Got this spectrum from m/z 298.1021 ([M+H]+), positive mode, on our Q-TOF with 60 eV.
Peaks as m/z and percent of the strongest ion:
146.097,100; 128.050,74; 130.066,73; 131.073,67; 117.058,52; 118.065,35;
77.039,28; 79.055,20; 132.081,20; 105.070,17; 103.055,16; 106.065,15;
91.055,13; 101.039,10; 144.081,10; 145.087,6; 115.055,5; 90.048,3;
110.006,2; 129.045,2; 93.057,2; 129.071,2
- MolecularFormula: C16H15N3OS
- Which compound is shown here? 1-{1-[3-(thiophen-2-yl)-1,2,4-oxadiazol-5-yl]ethyl}-2,3-dihydro-1H-indole
- Please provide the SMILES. CC(c1nc(-c2cccs2)no1)N1CCc2ccccc21
